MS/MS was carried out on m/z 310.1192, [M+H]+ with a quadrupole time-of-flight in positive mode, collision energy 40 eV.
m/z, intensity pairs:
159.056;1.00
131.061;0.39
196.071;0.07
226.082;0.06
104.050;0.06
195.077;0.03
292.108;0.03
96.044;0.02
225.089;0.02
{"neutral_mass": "309.1113", "precursor_ion": "C17H16N3O3+", "fragments": "292.108 C17H14N3O2+, 159.056 C9H7N2O+, 131.061 C8H7N2+, 104.050 C7H6N+", "neutral_losses": "H2O (water) to 292.108", "formula": "C17H15N3O3", "rdbe": "12", "groups": "ester; amide; methoxy; benzene ring; pyridine; imidazole", "smiles": "COC(=O)c1ccc(NC(=O)c2cn3c(C)cccc3n2)cc1"}
